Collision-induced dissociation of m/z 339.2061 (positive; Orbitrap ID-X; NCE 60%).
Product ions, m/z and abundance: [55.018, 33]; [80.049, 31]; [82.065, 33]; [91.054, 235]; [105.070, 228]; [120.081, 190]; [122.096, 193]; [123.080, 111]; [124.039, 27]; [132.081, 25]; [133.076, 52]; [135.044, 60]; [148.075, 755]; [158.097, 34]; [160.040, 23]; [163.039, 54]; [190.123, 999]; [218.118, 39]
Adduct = [M+H]+
Precursor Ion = C21H27N2O2+
Fragments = 190.123 C12H16NO+; 148.075 C9H10NO+; 91.054 C7H7+
Formula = C21H26N2O2
Groups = amide, benzene ring
Smiles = c1(C)cccc(NC(=O)CCCC(=O)Nc2cccc(C)c2C)c1C
